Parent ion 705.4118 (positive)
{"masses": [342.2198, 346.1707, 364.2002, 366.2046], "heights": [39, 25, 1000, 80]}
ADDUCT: [2M+Na]+
FORMULA: C20H27N3O2
FRAGMENTS: 364.2002 C20H27N3NaO2+
INSTRUMENT: Bruker timsTOF Pro 2
COLLISION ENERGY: 20/40/60 eV combined
CCS: 256.0
